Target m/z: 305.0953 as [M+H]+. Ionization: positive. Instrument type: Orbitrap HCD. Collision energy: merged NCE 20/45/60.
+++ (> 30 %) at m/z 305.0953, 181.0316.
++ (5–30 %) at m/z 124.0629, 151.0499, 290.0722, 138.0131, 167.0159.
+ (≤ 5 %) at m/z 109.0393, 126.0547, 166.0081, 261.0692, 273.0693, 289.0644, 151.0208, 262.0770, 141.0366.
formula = C15H16N2O3S
fragments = 181.0316 C9H9O2S+, 151.0499 C7H7N2O2+, 124.0629 C6H8N2O+
groups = amide, methoxy, thioether, benzene ring, pyridine
smiles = COc1ccc(NC(=O)c2ccc(SC)cc2OC)cn1
